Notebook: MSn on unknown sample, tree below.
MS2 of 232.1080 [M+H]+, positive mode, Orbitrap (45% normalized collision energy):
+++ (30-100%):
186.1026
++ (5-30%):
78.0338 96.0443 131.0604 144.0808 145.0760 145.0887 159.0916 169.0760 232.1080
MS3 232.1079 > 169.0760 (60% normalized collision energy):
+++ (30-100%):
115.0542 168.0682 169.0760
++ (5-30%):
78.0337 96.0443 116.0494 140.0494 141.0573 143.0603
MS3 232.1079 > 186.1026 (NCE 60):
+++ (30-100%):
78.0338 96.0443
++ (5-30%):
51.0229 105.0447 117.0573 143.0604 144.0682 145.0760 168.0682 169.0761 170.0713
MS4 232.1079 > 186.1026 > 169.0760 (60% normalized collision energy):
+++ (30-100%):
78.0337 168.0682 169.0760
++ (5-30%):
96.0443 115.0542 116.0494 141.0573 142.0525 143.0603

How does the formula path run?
C12H14N3O2+ -(CH5NO2)-> C11H9N2+
C12H14N3O2+ -(CH2O2)-> C11H12N3+ -(H3N)-> C11H9N2+
From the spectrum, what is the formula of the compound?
C12H13N3O2
Candidate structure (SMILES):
Cc1nn(-c2ccccn2)c(C)c1CC(=O)O
